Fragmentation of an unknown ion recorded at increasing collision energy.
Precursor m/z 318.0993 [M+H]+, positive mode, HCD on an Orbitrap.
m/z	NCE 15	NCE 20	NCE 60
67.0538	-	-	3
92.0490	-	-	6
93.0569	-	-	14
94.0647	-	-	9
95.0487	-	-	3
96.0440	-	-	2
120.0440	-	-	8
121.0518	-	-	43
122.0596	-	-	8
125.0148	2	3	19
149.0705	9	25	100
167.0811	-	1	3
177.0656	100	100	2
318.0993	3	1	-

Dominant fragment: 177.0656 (C9H9N2O2+) at low energy, 149.0705 (C8H9N2O+) at high energy.
Question: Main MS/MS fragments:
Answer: 177.0656 C9H9N2O2+, 149.0705 C8H9N2O+, 125.0148 C7H6Cl+
Question: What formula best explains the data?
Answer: C16H16ClN3O2
Question: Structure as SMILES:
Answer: O=C(Cn1nc(C2CC2)ccc1=O)NCc1ccc(Cl)cc1
